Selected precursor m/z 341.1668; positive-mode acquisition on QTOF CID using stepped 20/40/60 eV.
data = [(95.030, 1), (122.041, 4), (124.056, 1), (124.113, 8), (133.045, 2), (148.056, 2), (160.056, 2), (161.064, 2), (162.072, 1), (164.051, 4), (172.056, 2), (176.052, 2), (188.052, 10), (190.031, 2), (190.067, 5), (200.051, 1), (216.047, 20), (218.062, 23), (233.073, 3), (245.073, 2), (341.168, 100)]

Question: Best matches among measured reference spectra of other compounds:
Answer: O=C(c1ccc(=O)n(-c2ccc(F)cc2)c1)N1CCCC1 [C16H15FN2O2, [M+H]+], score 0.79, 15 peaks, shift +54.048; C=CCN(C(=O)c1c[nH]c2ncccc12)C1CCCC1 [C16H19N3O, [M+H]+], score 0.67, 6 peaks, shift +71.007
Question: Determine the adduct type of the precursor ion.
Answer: [M+H]+
Question: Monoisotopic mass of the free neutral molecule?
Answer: 340.1587
Question: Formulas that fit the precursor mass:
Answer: C14H27Cl2FN4 (-0.5 ppm), C20H21FN2O2 (+2.4 ppm), C18H26FO3P (-2.5 ppm), C12H25FN4O4S (+4.3 ppm), C12H26ClFN6S (-5.0 ppm); 46 CHNOPSFCl formulas within 10 ppm
Question: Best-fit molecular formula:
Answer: C20H21FN2O2
Question: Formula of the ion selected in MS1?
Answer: C20H22FN2O2+
Question: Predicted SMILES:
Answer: O=C(c1ccc(=O)n(-c2ccc(F)cc2)c1)N1CCC2CCCCC21
